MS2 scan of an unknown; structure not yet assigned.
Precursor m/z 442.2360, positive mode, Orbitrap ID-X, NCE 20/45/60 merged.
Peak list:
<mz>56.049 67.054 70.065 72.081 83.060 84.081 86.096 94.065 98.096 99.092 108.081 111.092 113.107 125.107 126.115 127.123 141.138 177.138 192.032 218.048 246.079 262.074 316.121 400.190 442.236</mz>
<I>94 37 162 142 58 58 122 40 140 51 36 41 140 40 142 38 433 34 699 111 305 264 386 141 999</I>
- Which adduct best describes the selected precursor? [M+H]+
- What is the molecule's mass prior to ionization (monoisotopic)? 441.2295
- Which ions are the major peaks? 316.121 C17H19ClN3O+, 262.074 C13H13ClN3O+, 246.079 C13H13ClN3+, 192.032 C9H7ClN3+, 141.138 C8H17N2+
- m/z 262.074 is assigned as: C13H13ClN3O+
- Write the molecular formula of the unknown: C24H32ClN5O
- What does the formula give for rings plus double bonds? 11
- Substructures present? tertiary amine; aniline nitrogen; benzene ring; piperidine; piperazine; pyrimidine; aryl chloride
- Tentative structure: CC(C)N1CCN(CC#CCOC2CCN(c3ncnc4ccc(Cl)cc34)CC2)CC1
